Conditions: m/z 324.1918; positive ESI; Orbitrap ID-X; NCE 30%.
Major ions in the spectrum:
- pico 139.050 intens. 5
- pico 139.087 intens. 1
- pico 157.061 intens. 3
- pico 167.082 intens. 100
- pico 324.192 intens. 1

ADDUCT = [M+H]+
FORMULA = C16H25N3O4
SMILES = CCOC(=O)C1CCN(C(=O)c2cn(CC)nc2OCC)CC1
